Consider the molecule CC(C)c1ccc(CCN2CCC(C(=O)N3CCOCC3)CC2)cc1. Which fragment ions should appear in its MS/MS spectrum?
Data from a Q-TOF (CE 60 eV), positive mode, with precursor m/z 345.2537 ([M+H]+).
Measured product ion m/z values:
ABUNDANT | 105.071 [C8H9+] 147.118 [C11H15+] 119.086 [C9H11+] 91.055 [C7H7+]
LESS ABUNDANT | 117.071 [C9H9+] 132.094 [C10H12+] 103.055 [C8H7+] 79.055 [C6H7+] 77.039 [C6H5+] 146.061 131.086 [C10H11+]
LOW ABUNDANCE | 182.119 [C10H16NO2+] 115.055 [C9H7+] 145.102 [C11H13+]
